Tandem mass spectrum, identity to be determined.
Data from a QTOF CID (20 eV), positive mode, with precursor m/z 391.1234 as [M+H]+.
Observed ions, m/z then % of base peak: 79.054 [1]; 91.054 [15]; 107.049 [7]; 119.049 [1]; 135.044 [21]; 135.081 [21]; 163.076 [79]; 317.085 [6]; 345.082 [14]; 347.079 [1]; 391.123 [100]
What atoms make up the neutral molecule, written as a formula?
C21H18N4O2S
Detected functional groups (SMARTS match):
ester; thioether; benzene ring; pyrazole; pyrimidine
Proposed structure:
CCOC(=O)C(Sc1ncnc2c1cnn2-c1ccccc1)c1ccccc1
